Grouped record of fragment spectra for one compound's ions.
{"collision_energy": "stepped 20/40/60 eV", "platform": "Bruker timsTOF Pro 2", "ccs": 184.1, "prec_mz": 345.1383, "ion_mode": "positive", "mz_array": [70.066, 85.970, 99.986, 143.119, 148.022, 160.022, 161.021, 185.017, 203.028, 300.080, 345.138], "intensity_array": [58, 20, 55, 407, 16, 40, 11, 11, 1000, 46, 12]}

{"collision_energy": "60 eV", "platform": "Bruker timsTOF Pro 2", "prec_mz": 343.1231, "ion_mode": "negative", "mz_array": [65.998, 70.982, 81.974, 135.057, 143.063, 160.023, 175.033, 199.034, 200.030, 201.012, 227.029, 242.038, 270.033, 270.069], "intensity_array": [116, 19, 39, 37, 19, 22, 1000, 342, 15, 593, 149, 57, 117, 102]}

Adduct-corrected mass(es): 344.1310 from 345.1383 as [M+H]+; 344.1304 from 343.1231 as [M-H]-.
formula: C17H20N4O2S
fragments: from the [M+H]+ precursor, 300.080 C15H14N3O2S+, 203.028 C10H7N2OS+, 160.022 C9H6NS+, 143.119 C7H15N2O+, 70.066 C4H8N+
smiles: CN(C)C(=O)C1CCCN1C(=O)Nc1cc(-c2ccccc2)ns1
name: N2,N2-dimethyl-N1-(3-phenyl-1,2-thiazol-5-yl)pyrrolidine-1,2-dicarboxamide
